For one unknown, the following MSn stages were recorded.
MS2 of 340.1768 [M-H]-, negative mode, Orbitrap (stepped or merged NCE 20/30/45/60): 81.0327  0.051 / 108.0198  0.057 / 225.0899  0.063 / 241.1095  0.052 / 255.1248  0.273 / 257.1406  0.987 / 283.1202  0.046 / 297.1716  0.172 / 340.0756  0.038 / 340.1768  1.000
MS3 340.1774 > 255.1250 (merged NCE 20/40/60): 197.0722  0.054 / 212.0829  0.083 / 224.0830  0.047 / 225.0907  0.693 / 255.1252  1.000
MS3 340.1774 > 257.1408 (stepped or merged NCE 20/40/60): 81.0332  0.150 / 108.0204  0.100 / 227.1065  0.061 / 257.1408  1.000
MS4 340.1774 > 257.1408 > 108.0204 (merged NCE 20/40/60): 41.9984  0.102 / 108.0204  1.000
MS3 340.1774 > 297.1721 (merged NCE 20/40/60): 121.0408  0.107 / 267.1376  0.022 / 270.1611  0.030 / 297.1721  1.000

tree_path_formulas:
C18H22N5O2- -(C4H7NO)-> C14H15N4O-
C18H22N5O2- -(C4H5NO)-> C14H17N4O- -(C10H15N)-> C4H2N3O-
C18H22N5O2- -(CHNO)-> C17H21N4O-
- From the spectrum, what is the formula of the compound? C18H23N5O2
- Can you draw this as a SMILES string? CNCc1c(C)cc(C(=O)Nc2cn[nH]c2C(=O)NC2CC2)cc1C
